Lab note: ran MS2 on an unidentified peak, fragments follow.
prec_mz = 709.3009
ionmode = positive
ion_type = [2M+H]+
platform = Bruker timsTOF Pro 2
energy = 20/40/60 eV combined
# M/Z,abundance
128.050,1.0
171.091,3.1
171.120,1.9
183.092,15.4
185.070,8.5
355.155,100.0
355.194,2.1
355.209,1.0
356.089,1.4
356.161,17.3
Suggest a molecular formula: C22H18N4O
Give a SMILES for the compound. O=C(c1nccc2ccccc12)N1CCc2c(cnn2-c2ccccc2)C1
